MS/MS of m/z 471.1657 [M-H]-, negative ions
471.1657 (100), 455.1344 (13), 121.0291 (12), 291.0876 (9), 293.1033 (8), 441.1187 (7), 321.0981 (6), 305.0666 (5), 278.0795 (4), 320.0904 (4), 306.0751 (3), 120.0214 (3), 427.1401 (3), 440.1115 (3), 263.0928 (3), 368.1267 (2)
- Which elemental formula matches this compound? C26H24N4O5
- Annotate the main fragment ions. 455.1344 C25H19N4O5-; 291.0876 C16H11N4O2-; 121.0291 C7H5O2-
- Identify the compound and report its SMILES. CNc1nc(-c2cccc(NC(=O)c3ccc(C(=O)OC)cc3)c2)c2cc(OC)c(OC)cc2n1
- Known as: Lotamilast
- Instrument: Orbitrap ID-X
- Which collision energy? stepped or merged NCE 20/45/60
